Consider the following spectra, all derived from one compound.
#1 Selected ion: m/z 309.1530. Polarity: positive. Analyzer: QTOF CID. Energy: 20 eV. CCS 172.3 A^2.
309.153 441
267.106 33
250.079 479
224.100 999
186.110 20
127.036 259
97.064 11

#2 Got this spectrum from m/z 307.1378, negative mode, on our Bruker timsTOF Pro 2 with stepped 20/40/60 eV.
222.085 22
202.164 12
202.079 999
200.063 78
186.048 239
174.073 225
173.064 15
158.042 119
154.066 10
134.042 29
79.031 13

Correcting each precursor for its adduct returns 308.1457 from 309.1530 as [M+H]+, 308.1451 from 307.1378 as [M-H]-.
Molecular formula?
C15H18F2N4O
Which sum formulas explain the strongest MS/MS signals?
from the [M-H]- precursor, 202.079 C11H9FN3-, 200.063 C11H7FN3-, 186.048 C10H5FN3-, 174.073 C11H9FN-
Propose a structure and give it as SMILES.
Cc1cnn(Cc2cc(F)ccc2F)c1NC(=O)NC(C)C
